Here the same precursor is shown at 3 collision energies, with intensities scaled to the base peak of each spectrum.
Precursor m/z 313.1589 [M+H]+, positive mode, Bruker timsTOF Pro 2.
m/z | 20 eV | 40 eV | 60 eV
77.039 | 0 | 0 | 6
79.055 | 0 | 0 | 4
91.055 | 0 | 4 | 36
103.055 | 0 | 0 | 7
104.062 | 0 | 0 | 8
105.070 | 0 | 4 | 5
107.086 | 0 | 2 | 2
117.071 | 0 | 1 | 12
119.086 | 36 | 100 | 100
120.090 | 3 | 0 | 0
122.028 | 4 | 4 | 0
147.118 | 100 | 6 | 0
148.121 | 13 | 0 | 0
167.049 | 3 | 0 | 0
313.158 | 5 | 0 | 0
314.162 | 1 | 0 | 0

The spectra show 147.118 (C11H15+) as the strongest signal at low energy, with 119.086 (C9H11+) taking its place at high energy.
Question: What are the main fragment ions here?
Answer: 147.118 C11H15+; 119.086 C9H11+; 117.071 C9H9+; 91.055 C7H7+
Question: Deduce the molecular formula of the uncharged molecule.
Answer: C15H24N2O3S
Question: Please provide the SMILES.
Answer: Cc1ccc(CC(C)NC(=O)CN(C)S(C)(=O)=O)c(C)c1
